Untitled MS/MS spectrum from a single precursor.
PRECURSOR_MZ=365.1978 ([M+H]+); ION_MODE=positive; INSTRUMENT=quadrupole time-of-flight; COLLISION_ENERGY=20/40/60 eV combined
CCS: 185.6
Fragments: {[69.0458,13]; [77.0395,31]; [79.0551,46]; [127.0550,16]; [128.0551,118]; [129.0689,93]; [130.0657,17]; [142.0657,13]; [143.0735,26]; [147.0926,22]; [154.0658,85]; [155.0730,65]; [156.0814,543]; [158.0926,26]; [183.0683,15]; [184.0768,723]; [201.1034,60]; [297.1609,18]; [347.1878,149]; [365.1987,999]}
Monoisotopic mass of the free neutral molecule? 364.1899. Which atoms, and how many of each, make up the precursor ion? C21H25N4O2+. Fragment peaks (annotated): 347.1878 C21H23N4O+, 184.0768 C12H10NO+, 156.0814 C11H10N+. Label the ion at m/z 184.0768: C12H10NO+. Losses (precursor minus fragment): H2O (water) to 347.1878. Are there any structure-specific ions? 77.0395 = phenyl. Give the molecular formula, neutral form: C21H24N4O2. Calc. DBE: 12. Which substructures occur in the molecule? amide, alcohol, benzene ring, pyridine, pyrazole. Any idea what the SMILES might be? CCc1cnc2ccccc2c1C(=O)NC1CC(Cn2cccn2)CC1O.
